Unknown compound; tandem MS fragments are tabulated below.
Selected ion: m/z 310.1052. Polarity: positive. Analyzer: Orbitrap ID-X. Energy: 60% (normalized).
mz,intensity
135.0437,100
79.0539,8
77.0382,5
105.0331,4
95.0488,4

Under [M+H]+, neutral M equals 310.1052 - 1.0073 = 309.0979 Da.
26 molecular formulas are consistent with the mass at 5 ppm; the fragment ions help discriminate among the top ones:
C16H14F3NO2 +0.8 ppm, 100%
C14H11N7O2 +1.6 ppm, 100%
C11H12FN7O3 -2.1 ppm, 100%
Fragment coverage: C16H14F3NO2 equals C14H11N7O2. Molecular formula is C16H14F3NO2 (+0.8 ppm, RDBE 9).
Proposed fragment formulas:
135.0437 C8H7O2+, loss of C8H8F3N; methylenedioxybenzyl or methoxybenzoyl
105.0331 C7H5O+, loss of C9H10F3NO
95.0488 C6H7O+, loss of C10H8F3NO
79.0539 C6H7+, loss of C10H8F3NO2
77.0382 C6H5+, loss of C10H10F3NO2; phenyl
Taken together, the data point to FC(F)(F)c1ccccc1CNCc1ccc2c(c1)OCO2 (C16H14F3NO2).
